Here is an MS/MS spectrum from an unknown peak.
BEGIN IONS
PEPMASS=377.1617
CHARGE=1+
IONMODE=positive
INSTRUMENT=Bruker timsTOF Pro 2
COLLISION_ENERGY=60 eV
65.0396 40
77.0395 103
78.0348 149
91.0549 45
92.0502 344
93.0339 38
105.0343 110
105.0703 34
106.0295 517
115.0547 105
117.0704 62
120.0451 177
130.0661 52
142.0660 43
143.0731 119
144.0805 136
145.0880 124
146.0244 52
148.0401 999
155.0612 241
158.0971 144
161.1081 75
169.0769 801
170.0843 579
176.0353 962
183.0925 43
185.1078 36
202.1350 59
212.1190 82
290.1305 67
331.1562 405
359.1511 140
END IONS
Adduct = [M+H]+
Formula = C21H20N4O3
Smiles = Cc1cc(C)cc(-n2nc(NC(=O)c3ccc4c(c3)NC(=O)CO4)cc2C)c1
